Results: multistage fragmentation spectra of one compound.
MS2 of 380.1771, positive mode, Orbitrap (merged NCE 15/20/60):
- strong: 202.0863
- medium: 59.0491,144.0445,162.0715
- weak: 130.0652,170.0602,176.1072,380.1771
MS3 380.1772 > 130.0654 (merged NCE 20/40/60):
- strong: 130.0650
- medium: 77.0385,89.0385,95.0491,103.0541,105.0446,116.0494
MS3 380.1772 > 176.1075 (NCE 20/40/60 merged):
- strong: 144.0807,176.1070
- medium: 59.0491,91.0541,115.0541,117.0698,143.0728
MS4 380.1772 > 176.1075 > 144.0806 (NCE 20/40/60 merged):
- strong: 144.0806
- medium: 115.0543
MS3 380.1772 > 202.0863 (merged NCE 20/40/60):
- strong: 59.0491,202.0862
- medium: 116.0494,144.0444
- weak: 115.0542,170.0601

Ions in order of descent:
C22H23FN3O2+ -(C13H15FN2O2)-> C9H8N+
C22H23FN3O2+ -(C11H9FN2O)-> C11H14NO+ -(CH4O)-> C10H10N+
C22H23FN3O2+ -(C10H11FN2)-> C12H12NO2+
Adduct: [M+H]+
Formula: C22H22FN3O2
Smiles: COCCn1cc(C(=O)NCCc2c[nH]c3ccc(F)cc23)c2ccccc21
